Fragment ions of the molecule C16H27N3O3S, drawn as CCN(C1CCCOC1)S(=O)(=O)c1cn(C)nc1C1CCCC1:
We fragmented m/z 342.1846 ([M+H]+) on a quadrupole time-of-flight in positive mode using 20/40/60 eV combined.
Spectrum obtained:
{"mz_array": [85.066,109.077,112.113,145.008,151.124,213.070,258.128,342.186], "intensity_array": [5,14,5,18,4,8,23,100]}
CCS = 181.9
